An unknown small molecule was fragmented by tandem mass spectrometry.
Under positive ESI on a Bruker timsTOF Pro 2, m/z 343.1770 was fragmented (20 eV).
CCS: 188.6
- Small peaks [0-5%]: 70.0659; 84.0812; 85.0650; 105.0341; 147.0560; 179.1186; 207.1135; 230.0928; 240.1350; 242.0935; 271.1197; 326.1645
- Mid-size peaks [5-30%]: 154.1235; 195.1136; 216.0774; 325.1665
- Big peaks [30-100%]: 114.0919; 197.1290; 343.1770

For [M+H]+ the neutral molecule weighs 343.1770 - 1.0073 = 342.1697.
Against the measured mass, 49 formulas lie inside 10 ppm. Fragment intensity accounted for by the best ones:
C11H22N10OS -0.4 ppm, 99%
C18H22N4O3 +1.6 ppm, 99%
C16H27N2O4P -3.3 ppm, 99%
Tied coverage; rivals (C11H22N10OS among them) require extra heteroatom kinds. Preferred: C18H22N4O3, +1.6 ppm, RDBE 10.
Diagnostic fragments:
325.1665 C18H21N4O2+, loss of water (H2O)
216.0774 C11H10N3O2+, loss of C7H13NO
197.1290 C10H17N2O2+, loss of C8H6N2O
195.1136 C10H15N2O2+, loss of C8H8N2O
114.0919 C6H12NO+, loss of C12H11N3O2
Result: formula C18H22N4O3, SMILES O=C(NCC1CCN1C1CCOCC1)c1nnc(-c2ccccc2)o1
